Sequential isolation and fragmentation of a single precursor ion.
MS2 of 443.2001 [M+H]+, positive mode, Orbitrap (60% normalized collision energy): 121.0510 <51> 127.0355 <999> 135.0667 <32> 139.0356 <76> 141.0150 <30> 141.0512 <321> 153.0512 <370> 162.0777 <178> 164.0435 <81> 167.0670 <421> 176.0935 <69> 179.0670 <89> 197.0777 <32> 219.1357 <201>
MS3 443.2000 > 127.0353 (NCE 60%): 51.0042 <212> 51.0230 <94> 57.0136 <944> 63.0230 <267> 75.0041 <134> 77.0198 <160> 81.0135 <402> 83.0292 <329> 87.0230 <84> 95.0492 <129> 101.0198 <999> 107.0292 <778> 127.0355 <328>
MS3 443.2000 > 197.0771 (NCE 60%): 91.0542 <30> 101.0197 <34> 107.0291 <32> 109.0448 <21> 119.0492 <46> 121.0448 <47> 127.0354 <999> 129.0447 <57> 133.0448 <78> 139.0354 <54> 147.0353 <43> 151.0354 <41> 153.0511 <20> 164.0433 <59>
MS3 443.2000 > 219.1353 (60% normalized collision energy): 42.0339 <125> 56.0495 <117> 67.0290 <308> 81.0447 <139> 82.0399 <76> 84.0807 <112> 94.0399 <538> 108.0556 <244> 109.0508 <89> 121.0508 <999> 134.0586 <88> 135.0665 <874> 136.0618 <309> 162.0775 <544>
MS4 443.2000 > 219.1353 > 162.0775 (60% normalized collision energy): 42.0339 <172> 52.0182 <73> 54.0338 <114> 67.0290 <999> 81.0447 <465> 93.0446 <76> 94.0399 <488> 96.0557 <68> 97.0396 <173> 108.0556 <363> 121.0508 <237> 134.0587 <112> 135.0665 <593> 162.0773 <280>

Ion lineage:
C22H25F2N6O2+ -(C15H20N6O2)-> C7H5F2+
C22H25F2N6O2+ -(C11H14N6O)-> C11H11F2O+
C22H25F2N6O2+ -(C12H10F2O2)-> C10H15N6+ -(C3H7N)-> C7H8N5+
Question: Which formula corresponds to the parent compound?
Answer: C22H24F2N6O2
Question: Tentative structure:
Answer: CC1CN(C(=O)C2(c3ccc(F)cc3F)CCOCC2)CCN1c1nccn2cnnc12
